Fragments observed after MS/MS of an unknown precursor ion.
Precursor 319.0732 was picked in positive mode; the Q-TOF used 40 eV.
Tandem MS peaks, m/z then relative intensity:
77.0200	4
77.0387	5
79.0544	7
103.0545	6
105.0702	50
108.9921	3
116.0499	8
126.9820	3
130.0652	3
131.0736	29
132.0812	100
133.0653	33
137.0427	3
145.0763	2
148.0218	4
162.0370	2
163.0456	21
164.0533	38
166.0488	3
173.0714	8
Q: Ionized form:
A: [M+H]+
Q: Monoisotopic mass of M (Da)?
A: 318.0650
Q: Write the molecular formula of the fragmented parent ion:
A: C13H14F3N2O2S+
Q: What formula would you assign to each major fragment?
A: 173.0714 C10H9N2O+; 105.0702 C8H9+; 103.0545 C8H7+; 77.0387 C6H5+; 77.0200 C3H3F2+
Q: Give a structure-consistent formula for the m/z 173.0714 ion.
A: C10H9N2O+
Q: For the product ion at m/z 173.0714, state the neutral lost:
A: C3H5F3OS
Q: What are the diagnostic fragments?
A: 77.0387 = phenyl
Q: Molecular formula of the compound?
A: C13H13F3N2O2S
Q: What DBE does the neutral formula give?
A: 7
Q: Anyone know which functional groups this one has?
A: alcohol, thioether, benzene ring, trifluoromethyl
Q: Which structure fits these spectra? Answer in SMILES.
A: Cc1ccc(-c2nnc(SCC(O)C(F)(F)F)o2)cc1C
